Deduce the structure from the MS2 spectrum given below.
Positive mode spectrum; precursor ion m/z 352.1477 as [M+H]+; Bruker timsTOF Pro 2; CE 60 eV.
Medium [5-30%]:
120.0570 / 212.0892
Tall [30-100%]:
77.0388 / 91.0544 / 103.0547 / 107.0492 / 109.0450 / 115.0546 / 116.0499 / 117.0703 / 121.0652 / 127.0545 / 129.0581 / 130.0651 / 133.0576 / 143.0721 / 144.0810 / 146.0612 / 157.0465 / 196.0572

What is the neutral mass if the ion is [M+H]+? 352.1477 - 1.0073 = 351.1404 Da.
Accurate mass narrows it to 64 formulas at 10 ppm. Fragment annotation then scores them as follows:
C10H19F2N9OS +0.8 ppm, 96%
C18H23FNO3P +1.3 ppm, 96%
C17H19F2N3O3 +2.8 ppm, 100%
C13H18FN9S +4.1 ppm, 96%
C15H16F3N7 -4.3 ppm, 96%
Fragment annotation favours C17H19F2N3O3, with a +2.8 ppm error and RDBE of 9.
Product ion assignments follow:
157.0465 C8H7F2O+, loss of C9H13N3O2
130.0651 C9H8N+, loss of C8H12F2N2O3
121.0652 C8H9O+, loss of C9H11F2N3O2
115.0546 C9H7+, loss of C8H13F2N3O3
109.0450 C7H6F+, loss of C10H14FN3O3
107.0492 C7H7O+, loss of C10H13F2N3O2
103.0547 C8H7+, loss of C9H13F2N3O3
Q: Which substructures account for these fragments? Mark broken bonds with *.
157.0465 *C(*)c1cccc(OC(F)F)c1
Verdict: FC(F)Oc1cccc(C2CN(Cc3noc(C4CC4)n3)CCO2)c1 (formula C17H19F2N3O3).
